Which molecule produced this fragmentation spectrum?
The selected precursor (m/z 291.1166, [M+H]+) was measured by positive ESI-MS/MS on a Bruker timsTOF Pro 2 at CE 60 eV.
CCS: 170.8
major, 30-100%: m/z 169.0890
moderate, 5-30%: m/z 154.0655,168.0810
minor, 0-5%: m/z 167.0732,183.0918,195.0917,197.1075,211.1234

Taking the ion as [M+H]+, the neutral mass is 291.1166 - 1.0073 = 290.1093 Da.
10 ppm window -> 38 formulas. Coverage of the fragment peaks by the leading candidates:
C15H18N2O2S +1.5 ppm, 100%
C10H13F3N6O -3.3 ppm, 100%
C13H20FO4P +3.4 ppm, 100%
Fragment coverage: C15H18N2O2S equals C10H13F3N6O. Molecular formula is C15H18N2O2S (+1.5 ppm, RDBE 8).
My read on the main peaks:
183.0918 C12H11N2+, loss of C3H8O2S
169.0890 C12H11N+, loss of C3H8NO2S
168.0810 C12H10N+, loss of C3H9NO2S
167.0732 C12H9N+, loss of C3H10NO2S
154.0655 C11H8N+, loss of C4H11NO2S
Correct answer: CCN(Cc1cccc(-c2ccncc2)c1)S(C)(=O)=O with formula C15H18N2O2S
